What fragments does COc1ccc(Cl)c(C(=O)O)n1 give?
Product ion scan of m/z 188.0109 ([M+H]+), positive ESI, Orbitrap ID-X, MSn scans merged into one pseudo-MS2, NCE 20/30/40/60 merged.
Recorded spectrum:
strong (>30%): 160.016 126.982 188.011 72.984
medium (5-30%): 116.998 144.992 64.018
weak (<5%): 146.000
